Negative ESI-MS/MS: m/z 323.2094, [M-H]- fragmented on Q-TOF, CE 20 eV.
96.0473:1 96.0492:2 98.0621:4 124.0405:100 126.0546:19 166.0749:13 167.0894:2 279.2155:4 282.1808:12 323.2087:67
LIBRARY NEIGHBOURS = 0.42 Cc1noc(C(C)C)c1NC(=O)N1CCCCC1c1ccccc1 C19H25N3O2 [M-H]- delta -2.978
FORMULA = C16H28N4O3
FRAGMENTS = 282.1808 C14H24N3O3-; 166.0749 C8H10N2O2-; 98.0621 C5H8NO-
NEUTRAL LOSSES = C2H3N (acetonitrile) to 282.1808
SMILES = Cc1noc(C(C)C)c1NC(=O)N1CCC(N(C)CCO)C1C
